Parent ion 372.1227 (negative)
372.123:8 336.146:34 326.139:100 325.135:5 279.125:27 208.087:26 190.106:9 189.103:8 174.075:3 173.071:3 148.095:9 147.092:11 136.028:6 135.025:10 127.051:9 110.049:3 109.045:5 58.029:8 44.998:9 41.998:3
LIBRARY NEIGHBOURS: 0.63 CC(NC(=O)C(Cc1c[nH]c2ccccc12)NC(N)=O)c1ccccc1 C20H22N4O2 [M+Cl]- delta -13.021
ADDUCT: [M+Cl]-
FORMULA: C18H19N5O2
PRECURSOR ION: C18H19ClN5O2-
FRAGMENTS: 336.146 C18H18N5O2-, 279.125 C16H15N4O-, 208.087 C13H10N3-, 173.071 C10H9N2O-, 147.092 C9H11N2-, 127.051 C5H7N2O2-, 58.029 C2H4NO-
GROUPS: amide; urea; benzene ring; pyrazole
SMILES: c1cc(NC(=O)CCNC(=O)NC)ccc1-n1ncc2ccccc21
INSTRUMENT: Orbitrap ID-X
COLLISION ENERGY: stepped or merged NCE 15/20/60
